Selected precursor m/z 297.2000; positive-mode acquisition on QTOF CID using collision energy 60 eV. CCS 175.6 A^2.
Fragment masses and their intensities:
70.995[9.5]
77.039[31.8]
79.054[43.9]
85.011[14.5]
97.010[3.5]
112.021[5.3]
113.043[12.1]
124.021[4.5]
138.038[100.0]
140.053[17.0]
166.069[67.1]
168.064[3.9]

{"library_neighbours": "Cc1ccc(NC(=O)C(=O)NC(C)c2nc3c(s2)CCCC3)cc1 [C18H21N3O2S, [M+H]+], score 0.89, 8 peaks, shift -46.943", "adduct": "[M+H]+", "formula": "C16H28N2OS", "fragments": "166.069 C9H12NS+, 138.038 C7H8NS+, 79.054 C6H7+", "groups": "alcohol, secondary amine, thiazole", "smiles": "C(CC(CO)NC(C)c1nc2c(s1)CCCC2)C(C)C"}
